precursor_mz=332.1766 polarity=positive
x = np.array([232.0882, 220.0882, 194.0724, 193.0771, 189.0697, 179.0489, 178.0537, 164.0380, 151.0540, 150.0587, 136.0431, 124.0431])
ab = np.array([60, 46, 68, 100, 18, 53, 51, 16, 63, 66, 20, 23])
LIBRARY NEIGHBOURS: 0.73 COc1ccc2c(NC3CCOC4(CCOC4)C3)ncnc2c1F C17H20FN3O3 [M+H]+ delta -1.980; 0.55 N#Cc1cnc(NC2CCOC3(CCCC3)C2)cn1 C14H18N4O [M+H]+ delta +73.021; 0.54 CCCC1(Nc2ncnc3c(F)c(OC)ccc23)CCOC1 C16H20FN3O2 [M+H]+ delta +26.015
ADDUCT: [M+H]+
FORMULA: C18H22FN3O2
RDBE: 9
SMILES: COc1ccc2c(NC3CCOC4(CCCC4)C3)ncnc2c1F
INSTRUMENT: Orbitrap ID-X, MSn scans merged into one pseudo-MS2
COLLISION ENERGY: merged NCE 20/40/45/60
